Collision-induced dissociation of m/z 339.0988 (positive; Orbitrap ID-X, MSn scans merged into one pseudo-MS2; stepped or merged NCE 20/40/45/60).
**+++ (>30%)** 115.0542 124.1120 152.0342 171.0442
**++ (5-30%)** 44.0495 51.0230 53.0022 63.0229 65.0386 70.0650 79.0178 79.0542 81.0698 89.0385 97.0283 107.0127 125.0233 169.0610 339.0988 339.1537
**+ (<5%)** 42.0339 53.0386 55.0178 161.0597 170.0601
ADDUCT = [M+H]+
FORMULA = C18H14N2O5
NAME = Hydroxy-Dynasore
SMILES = O=C(NN=Cc1cc(O)c(O)cc1O)c1cc2ccccc2cc1O
